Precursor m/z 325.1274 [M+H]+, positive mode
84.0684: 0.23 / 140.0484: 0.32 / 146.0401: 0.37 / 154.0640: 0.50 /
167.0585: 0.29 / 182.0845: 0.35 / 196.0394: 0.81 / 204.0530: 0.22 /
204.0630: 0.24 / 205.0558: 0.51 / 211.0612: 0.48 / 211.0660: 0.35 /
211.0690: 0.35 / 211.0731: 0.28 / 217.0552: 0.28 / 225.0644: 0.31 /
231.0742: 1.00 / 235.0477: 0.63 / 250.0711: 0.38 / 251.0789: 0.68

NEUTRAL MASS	324.1198
FORMULA	C15H15F3N4O
SMILES	c1cccc2nc(C(F)(F)F)cc(N3CCNC(C(N)=O)C3)c12
INSTRUMENT	Bruker timsTOF Pro 2
COLLISION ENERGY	60 eV
CCS	172.9
